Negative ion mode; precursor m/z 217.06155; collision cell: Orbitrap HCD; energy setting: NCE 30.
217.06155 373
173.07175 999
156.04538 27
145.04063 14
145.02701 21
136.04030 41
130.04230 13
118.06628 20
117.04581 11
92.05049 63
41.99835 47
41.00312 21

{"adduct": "[M-H]-", "formula": "C11H10N2O3", "fragments": "173.07175 C10H9N2O-, 136.04030 C7H6NO2-, 92.05049 C6H6N-, 41.99835 CNO-", "diagnostic_ions": "41.99835 = cyanate", "groups": "carboxylic acid, lactam, benzene ring", "smiles": "CC1=NN(c2ccc(C(=O)O)cc2)C(=O)C1"}
